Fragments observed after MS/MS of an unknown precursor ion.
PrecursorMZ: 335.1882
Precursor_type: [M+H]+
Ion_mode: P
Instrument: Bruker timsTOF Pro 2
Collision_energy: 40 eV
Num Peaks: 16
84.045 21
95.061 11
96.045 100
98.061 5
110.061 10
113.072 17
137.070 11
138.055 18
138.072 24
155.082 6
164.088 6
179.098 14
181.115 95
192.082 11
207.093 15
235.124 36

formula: C17H23FN4O2
smiles: NC1(C(=O)NCCC(=O)N2CCN(c3ccc(F)cc3)CC2)CC1
